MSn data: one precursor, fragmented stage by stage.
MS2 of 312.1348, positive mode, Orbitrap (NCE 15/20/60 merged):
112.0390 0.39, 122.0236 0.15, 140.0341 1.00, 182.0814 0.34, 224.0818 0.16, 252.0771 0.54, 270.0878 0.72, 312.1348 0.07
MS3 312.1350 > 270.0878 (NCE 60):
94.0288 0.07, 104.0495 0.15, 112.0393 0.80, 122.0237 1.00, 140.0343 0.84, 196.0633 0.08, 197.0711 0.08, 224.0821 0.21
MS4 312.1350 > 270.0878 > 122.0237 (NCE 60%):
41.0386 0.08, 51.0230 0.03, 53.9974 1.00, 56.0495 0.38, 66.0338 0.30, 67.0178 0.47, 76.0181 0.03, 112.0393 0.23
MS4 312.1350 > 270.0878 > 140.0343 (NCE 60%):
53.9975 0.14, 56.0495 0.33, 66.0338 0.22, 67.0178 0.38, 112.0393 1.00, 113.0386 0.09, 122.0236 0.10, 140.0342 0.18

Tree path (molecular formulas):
C17H18N3O3+ -(C3H6)-> C14H12N3O3+ -(C8H8N2O)-> C6H4NO2+
ADDUCT: [M+H]+
FORMULA: C17H17N3O3
SMILES: CC(C)Oc1ncccc1C(=O)Nc1ccc2c(c1)CC(=O)N2
